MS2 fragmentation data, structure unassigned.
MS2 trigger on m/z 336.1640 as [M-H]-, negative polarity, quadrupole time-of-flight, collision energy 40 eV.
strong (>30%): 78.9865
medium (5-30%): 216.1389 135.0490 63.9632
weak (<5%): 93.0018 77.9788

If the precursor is [M-H]-, then M = 336.1640 + 1.0073 = 337.1713 Da.
Got 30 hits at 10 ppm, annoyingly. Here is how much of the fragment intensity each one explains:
C18H27NO3S +0.3 ppm, 100%
C15H28FNO4S -3.1 ppm, 96%
C12H28N5O2PS +3.4 ppm, 100%
C11H24FN7O2S +4.9 ppm, 100%
C15H31NO3S2 -9.7 ppm, 96%
Candidate C18H27NO3S preferred (+0.3 ppm, RDBE 6); candidates such as C12H28N5O2PS achieve the same coverage only with more heteroatom kinds.
Fragment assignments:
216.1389 C14H18NO-, loss of C4H8O2S
135.0490 C5H11O2S-, loss of C13H15NO
93.0018 C2H5O2S-, loss of C16H21NO
78.9865 CH3O2S-, loss of C17H23NO
63.9632 O2S-, loss of C18H26NO
Assign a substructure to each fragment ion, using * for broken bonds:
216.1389 *CC(=O)NC1CCCC1Cc1ccccc1
135.0490 *CS(=O)(=O)CC(C)C
93.0018 *CS(=O)(=O)C*
Record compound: N-(2-benzylcyclopentyl)-2-(2-methylpropanesulfonyl)acetamide [C18H27NO3S] CC(C)CS(=O)(=O)CC(=O)NC1CCCC1Cc1ccccc1
